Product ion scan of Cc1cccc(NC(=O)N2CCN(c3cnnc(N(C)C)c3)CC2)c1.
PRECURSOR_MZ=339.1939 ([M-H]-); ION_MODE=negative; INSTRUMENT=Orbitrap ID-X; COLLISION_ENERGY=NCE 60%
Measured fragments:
#MZ RA Annotation
106.0654 7 C7H8N-
122.0714 5 C6H8N3-
137.0823 100 C6H9N4-
151.0979 11 C7H11N4-
163.0977 4 C8H11N4-
177.1133 4 C9H13N4-
206.1399 18 C10H16N5-
